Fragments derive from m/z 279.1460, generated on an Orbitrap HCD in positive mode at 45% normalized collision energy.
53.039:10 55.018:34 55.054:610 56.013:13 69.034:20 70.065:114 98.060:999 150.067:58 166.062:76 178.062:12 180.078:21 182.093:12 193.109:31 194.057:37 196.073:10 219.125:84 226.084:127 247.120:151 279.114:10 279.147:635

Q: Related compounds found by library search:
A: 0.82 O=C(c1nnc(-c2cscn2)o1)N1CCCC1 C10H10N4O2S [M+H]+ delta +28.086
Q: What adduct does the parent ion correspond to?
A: [M+H]+
Q: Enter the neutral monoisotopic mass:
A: 278.1379
Q: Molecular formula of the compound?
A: C13H18N4O3
Q: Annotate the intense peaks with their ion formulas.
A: 247.120 C12H15N4O2+; 194.057 C8H8N3O3+; 166.062 C7H8N3O2+; 150.067 C7H8N3O+; 98.060 C5H8NO+; 70.065 C4H8N+; 55.054 C4H7+; 55.018 C3H3O+
Q: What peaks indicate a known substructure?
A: 70.065 = pyrrolinium (proline/pyrrolidine immonium)
Q: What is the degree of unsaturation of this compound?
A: 7
Q: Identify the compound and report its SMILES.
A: O(C)C(=O)C1CCc2nnc(C(=O)N3CCCC3)n2C1
